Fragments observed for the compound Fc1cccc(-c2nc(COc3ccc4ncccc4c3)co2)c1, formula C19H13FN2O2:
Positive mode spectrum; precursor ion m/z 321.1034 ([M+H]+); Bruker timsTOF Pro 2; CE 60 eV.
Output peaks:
75.0231:10[C6H3+] 95.0292:10[C6H4F+] 101.0389:82 117.0576:14[C8H7N+] 118.0651:8[C8H8N+] 121.0451:100 128.0503:6 146.0604:40[C9H8NO+] 148.0563:12[C9H7FN+] 154.0655:9 170.0601:14
Ion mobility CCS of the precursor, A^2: 176.6
